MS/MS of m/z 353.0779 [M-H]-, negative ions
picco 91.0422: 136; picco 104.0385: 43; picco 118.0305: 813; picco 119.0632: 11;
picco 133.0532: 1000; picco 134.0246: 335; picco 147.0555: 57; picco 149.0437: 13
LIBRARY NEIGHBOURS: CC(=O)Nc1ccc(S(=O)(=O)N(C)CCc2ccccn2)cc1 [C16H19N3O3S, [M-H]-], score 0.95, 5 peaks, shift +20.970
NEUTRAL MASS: 354.0850
CANDIDATE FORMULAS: C16H16F2N2O3S (+0.6 ppm), C10H22Cl2F2N4OS (-2.2 ppm), C9H13F3N8O2S (+4.9 ppm), C11H19N2O9P (+6.7 ppm), C10H17Cl2FN8O (-9.8 ppm); 124 CHNOPSFCl formulas within 10 ppm
FORMULA: C16H16F2N2O3S
FRAGMENTS: 133.0532 C8H7NO-
RDBE: 9
SMILES: CC(=O)Nc1ccc(S(=O)(=O)N(C)Cc2ccc(F)c(F)c2)cc1
INSTRUMENT: Bruker timsTOF Pro 2
COLLISION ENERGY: 60 eV
CCS: 193.8
